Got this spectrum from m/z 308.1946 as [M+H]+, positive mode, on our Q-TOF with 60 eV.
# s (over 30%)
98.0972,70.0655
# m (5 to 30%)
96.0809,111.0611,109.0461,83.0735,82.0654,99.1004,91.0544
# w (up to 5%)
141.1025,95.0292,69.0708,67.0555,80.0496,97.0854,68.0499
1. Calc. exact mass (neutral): 307.1871
2. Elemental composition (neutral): C14H24F3N3O
3. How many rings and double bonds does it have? 3
4. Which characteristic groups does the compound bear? tertiary amine, urea, piperidine, trifluoromethyl
5. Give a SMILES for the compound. CN1CCC(NC(=O)NC(C2CCCC2)C(F)(F)F)CC1
6. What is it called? 3-(1-cyclopentyl-2,2,2-trifluoroethyl)-1-(1-methylpiperidin-4-yl)urea
